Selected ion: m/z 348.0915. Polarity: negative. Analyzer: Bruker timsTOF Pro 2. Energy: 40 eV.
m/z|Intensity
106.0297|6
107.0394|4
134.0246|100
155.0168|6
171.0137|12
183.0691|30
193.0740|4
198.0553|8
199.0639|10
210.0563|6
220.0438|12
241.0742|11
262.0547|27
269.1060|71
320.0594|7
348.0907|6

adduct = [M-H]-
formula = C17H19NO5S
smiles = CCOCC(=O)Nc1ccc(Oc2ccc(S(C)(=O)=O)cc2)cc1
